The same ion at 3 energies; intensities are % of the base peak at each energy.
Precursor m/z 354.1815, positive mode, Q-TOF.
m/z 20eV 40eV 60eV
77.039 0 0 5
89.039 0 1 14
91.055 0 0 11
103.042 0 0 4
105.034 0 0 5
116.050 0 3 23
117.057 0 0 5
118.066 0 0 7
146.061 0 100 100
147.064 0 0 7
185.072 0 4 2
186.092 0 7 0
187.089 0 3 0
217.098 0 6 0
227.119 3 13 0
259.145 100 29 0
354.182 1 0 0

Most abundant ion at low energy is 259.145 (C15H19N2O2+); at high energy it is 146.061 (C9H8NO+).
Selected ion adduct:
[M+H]+
Write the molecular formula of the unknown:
C20H23N3O3
Identified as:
2-methoxy-4-{[(2S,4R)-4-methoxy-2-[(pyridin-3-yloxy)methyl]pyrrolidin-1-yl]methyl}benzonitrile
Can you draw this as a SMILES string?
COc1cc(CN2CC(OC)CC2COc2cccnc2)ccc1C#N
